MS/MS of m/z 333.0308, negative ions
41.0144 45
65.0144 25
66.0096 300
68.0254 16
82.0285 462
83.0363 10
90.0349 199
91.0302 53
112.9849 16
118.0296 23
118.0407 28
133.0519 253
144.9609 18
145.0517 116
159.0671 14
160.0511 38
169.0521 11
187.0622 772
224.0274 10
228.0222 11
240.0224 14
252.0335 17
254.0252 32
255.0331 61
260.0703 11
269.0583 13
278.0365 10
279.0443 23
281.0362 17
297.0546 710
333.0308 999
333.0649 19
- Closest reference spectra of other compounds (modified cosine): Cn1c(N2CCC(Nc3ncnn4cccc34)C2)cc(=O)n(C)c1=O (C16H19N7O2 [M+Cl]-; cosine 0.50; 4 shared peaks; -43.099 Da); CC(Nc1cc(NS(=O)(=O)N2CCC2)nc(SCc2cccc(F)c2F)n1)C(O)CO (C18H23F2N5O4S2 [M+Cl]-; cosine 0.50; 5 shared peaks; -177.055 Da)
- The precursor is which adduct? [M-H]-
- Formula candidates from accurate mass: C7H16Cl2N6O3S (-0.3 ppm), C10H17ClF2N2O2S2 (-2.2 ppm), C15H12Cl2N4O (-2.2 ppm), C9H6F4N8S (+2.5 ppm), C7H8F5N6O2P (+4.3 ppm); 60 CHNOPSFCl formulas within 5 ppm
- Which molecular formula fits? C15H12Cl2N4O
- Fragmentation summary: 297.0546 C15H10ClN4O-; 187.0622 C9H7N4O-; 133.0519 C6H5N4-; 82.0285 C2H2N4-; 66.0096 C2N3-
- how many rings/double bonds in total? 11
- Tentative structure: O=C1CCCC2=C1C(c1ccc(Cl)cc1Cl)n1ncnc1N2
- Instrument: Orbitrap ID-X, MSn scans merged into one pseudo-MS2
- Collision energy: NCE 20/30/40/60 merged
